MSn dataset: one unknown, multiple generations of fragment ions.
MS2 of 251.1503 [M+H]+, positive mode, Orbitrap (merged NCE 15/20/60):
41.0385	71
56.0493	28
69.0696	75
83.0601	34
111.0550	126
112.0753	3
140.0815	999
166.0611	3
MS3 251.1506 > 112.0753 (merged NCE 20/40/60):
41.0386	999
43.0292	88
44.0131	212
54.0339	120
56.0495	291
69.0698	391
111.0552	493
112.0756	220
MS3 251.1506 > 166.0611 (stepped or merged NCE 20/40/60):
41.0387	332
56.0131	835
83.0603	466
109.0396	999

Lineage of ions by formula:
C12H19N4O2+ -(C6H9N3O)-> C6H10NO+
C12H19N4O2+ -(C5H11N)-> C7H8N3O2+
- Which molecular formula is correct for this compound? C12H18N4O2
- SMILES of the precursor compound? C(=O)(NCc1nc(C2CC2)no1)NC1CCCC1
